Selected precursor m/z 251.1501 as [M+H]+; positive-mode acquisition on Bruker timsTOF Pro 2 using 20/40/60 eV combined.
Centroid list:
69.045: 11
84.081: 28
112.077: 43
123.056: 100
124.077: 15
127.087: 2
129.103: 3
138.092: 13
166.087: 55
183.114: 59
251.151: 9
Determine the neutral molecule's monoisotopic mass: 250.1430. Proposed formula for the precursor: C12H19N4O2+. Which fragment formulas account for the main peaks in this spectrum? 183.114 C9H15N2O2+; 166.087 C9H12NO2+; 138.092 C8H12NO+; 124.077 C7H10NO+; 123.056 C6H7N2O+; 112.077 C6H10NO+; 84.081 C5H10N+; 69.045 C3H5N2+. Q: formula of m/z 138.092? C8H12NO+. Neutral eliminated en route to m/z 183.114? C3H4N2. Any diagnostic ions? 84.081 = tetrahydropyridinium (piperidine type). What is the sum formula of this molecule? C12H18N4O2. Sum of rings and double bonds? 6. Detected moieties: amide; piperidine; pyrazole. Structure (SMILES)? c1cnn(CCC(=O)N2CCCC(C(N)=O)C2)c1.
